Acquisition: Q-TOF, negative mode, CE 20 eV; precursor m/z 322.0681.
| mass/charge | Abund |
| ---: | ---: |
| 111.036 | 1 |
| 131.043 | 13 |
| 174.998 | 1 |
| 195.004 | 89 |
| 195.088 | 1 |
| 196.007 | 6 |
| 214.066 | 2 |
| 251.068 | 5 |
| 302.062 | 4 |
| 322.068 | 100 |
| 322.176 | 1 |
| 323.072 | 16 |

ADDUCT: [M-H]-
CANDIDATE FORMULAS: C11H15F2N3O4S (+0.8 ppm), C14H11F6NO (+2.8 ppm), C22H13NS (-4.6 ppm), C8H15FN7O2PS (+7.5 ppm); 78 CHNOPSFCl formulas within 10 ppm
FORMULA: C11H15F2N3O4S
GROUPS: carboxylic acid; sulfonamide; piperidine; pyrazole
SMILES: C1CCCN(S(=O)(=O)c2cnn(CC(F)F)c2)C1C(=O)O
